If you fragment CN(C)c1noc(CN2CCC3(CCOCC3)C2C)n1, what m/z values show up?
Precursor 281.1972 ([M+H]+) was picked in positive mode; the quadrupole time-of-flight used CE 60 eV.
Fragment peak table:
strong (>30%): 168.139 124.112 95.086 81.070 79.054 77.039
medium (5-30%): 108.081 96.081 93.070 91.054 70.064 67.054
